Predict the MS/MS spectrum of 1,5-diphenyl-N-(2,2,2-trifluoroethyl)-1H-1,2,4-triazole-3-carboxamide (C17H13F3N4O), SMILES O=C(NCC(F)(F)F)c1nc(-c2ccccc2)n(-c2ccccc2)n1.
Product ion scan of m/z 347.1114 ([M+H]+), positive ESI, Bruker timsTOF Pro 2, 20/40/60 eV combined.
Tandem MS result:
248.083 100
347.112 84
117.046 29
77.040 11
89.040 6
90.035 5
266.093 5
129.046 4
145.041 4
CCS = 179.9
